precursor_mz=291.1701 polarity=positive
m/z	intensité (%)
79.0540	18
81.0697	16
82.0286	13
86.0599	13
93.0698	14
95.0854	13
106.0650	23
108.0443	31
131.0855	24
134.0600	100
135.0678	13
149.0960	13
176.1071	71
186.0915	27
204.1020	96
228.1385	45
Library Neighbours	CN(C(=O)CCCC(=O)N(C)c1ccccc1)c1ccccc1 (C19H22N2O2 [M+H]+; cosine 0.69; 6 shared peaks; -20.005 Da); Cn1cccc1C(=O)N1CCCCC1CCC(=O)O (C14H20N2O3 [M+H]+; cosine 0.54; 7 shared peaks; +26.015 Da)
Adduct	[M+H]+
Formula	C16H22N2O3
Precursor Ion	C16H23N2O3+
Fragments	228.1385 C15H18NO+; 204.1020 C12H14NO2+; 176.1071 C11H14NO+; 134.0600 C8H8NO+; 108.0443 C6H6NO+
Rdbe	7
Class	Fatty amides
Groups	amide; alcohol
Smiles	CC(=CC=CC=CCc1cnco1)C(O)C(C)(C)C(N)=O
Name	Phthoxazolin
Main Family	Streptomycetaceae
Instrument	Orbitrap ID-X
Collision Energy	30% (normalized)
